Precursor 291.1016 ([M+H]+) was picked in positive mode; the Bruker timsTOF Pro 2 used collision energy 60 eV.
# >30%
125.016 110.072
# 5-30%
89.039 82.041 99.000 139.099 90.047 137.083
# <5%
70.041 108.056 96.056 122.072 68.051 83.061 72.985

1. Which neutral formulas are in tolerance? C8H19FN2O6S (-1.6 ppm), C14H15ClN4O (+3.0 ppm), C9H20FO7P (+4.3 ppm), C17H11FN4 (-8.4 ppm), C15H10N6O (+9.4 ppm); 46 CHNOPSFCl formulas within 10 ppm
2. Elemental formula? C14H15ClN4O
3. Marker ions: 125.016 = chlorobenzyl
4. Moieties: amide; benzene ring; pyrrolidine; aryl chloride
5. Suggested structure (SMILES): O=C(Cc1ccc(Cl)cc1)N1CCC(c2nnc[nH]2)C1
